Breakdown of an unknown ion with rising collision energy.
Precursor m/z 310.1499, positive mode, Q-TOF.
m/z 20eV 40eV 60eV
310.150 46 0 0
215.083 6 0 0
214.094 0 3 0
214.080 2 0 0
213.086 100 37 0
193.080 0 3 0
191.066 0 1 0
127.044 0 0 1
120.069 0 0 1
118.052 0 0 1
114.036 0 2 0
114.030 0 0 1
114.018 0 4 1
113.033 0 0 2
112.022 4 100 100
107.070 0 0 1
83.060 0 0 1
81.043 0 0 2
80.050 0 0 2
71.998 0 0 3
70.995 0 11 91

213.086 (C10H14FN2S+) is most intense at low collision energy but is overtaken by 112.022 (C5H6NS+) at high collision energy.
Question: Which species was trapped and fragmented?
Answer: [M+H]+
Question: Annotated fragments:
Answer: 213.086 C10H14FN2S+, 112.022 C5H6NS+
Question: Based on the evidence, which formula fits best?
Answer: C14H20FN5S
Question: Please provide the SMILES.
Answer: Cc1nc(CN2CC(F)CC2CNCc2cc[nH]n2)cs1
